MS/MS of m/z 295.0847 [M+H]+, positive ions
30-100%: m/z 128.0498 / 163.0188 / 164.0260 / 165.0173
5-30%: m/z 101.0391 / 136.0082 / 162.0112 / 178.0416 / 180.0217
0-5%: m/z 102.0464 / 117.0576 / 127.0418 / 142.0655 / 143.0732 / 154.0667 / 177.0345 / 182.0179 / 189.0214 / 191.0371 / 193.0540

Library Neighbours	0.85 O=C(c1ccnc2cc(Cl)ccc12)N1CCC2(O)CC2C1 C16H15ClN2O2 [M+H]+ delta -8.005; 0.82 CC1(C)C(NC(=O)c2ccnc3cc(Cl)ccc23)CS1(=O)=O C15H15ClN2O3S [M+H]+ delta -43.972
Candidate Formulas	C14H15ClN2O3 (+1.0 ppm), C13H7FN8 (-1.2 ppm), C11H15FO8 (+7.9 ppm); 50 CHNOPSFCl formulas within 10 ppm
Formula	C14H15ClN2O3
Precursor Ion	C14H16ClN2O3+
Smiles	CN(CC(O)CO)C(=O)c1ccnc2cc(Cl)ccc12
Instrument	Bruker timsTOF Pro 2
Collision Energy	60 eV
Ccs	167.1
